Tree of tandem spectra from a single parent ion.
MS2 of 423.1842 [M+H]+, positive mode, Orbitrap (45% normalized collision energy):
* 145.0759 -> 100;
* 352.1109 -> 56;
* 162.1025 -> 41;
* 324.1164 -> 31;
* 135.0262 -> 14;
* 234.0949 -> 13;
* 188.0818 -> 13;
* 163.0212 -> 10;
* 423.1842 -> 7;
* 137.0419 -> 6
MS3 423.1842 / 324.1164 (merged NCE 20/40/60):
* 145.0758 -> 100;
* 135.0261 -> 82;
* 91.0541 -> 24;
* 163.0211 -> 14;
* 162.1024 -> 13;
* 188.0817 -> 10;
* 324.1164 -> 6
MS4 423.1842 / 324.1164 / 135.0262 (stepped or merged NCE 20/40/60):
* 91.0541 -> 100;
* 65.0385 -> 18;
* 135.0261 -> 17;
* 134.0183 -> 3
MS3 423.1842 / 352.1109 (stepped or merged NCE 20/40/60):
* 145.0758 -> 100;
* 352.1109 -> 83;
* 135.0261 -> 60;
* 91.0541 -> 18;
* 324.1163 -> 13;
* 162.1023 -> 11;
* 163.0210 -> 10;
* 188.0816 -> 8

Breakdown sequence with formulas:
C23H27N4O2S+, minus C5H9NO gives C18H18N3OS+, minus C10H11N3O gives C8H7S+
C23H27N4O2S+, minus C4H9N gives C19H18N3O2S+
- What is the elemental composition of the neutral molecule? C23H26N4O2S
- Any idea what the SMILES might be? Cn1c(CNC(=O)C2CCc3sc(C(=O)N4CCCC4)cc3C2)nc2ccccc21
